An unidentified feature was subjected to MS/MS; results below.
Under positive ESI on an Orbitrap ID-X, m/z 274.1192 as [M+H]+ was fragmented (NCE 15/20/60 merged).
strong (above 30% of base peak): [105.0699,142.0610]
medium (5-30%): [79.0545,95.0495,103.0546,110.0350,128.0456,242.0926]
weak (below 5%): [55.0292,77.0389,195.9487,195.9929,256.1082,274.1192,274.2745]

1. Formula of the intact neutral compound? C14H15N3O3
2. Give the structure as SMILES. COC(=O)c1[nH]ncc1NC(=O)C(C)c1ccccc1
